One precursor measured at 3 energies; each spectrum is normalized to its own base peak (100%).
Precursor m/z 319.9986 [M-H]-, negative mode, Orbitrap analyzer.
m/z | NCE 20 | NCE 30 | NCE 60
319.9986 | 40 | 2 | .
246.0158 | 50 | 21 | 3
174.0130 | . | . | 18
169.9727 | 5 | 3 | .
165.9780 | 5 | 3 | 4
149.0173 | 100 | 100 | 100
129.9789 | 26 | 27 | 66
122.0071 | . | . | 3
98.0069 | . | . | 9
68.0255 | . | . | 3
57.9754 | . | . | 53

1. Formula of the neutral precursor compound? C13H11N3OS3
2. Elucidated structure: Cc1csc(SCC(=O)Nc2nc3ccccc3s2)n1
